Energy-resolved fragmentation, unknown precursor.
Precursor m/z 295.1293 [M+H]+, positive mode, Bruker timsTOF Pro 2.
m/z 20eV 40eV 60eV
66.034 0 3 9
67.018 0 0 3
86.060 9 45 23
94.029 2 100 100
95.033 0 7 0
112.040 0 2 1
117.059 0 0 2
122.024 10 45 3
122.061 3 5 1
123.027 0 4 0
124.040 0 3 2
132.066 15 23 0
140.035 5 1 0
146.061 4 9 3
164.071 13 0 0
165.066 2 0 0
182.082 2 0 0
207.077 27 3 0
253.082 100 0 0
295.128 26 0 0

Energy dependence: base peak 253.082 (C11H13N2O5+) at low CE -> 94.029 (C5H4NO+) at high CE.
Top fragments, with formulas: 253.082 C11H13N2O5+, 207.077 C10H11N2O3+, 164.071 C9H10NO2+, 132.066 C5H10NO3+, 122.024 C6H4NO2+, 94.029 C5H4NO+, 86.060 C4H8NO+. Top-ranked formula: C14H18N2O5. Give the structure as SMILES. CC(C)Oc1cccnc1C(=O)N1CCOC(C(=O)O)C1.
